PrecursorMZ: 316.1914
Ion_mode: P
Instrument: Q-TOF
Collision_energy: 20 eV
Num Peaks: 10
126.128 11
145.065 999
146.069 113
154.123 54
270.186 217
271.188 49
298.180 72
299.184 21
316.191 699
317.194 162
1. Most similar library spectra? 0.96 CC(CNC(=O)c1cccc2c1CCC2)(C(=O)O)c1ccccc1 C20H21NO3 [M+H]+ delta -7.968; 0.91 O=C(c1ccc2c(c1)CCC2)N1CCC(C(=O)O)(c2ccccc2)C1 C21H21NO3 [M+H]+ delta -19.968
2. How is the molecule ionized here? [M+H]+
3. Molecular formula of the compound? C19H25NO3
4. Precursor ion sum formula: C19H26NO3+
5. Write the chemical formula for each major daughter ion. 298.180 C19H24NO2+; 270.186 C18H24NO+; 145.065 C10H9O+
6. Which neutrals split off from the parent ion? H2O (water) to 298.180, CH2O2 (formic acid (or H2O + CO)) to 270.186
7. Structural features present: carboxylic acid, amide, benzene ring, piperidine
8. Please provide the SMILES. CC(C)(C(=O)O)C1CCCN(C(=O)c2cccc(C3CC3)c2)C1
9. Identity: 2-[1-(3-cyclopropylbenzoyl)piperidin-3-yl]-2-methylpropanoic acid
